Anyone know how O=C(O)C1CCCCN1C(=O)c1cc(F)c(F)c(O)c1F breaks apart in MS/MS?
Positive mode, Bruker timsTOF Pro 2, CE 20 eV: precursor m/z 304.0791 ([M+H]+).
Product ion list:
strong (>30%): 258.0742 175.0009
medium (5-30%): 304.0791 84.0808
weak (<5%): 286.0687
CCS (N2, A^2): 160.5
